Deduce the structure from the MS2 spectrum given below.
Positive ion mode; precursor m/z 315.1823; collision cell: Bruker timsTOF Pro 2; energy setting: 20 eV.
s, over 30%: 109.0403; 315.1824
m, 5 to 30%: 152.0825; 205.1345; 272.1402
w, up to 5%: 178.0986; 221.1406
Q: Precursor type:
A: [M+H]+
Q: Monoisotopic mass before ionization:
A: 314.1743
Q: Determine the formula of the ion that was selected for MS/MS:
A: C17H23N4O2+
Q: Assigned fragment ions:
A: 272.1402 C15H18N3O2+, 152.0825 C7H10N3O+, 109.0403 C5H5N2O+
Q: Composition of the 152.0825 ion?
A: C7H10N3O+
Q: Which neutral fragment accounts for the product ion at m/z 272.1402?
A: C2H5N
Q: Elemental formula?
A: C17H22N4O2
Q: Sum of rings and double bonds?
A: 9
Q: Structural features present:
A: amide, tertiary amine, benzene ring, piperazine, pyrazole
Q: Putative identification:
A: 1-(1-methyl-1H-pyrazole-4-carbonyl)-4-(2-phenoxyethyl)piperazine
Q: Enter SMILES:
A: Cn1cc(C(=O)N2CCN(CCOc3ccccc3)CC2)cn1
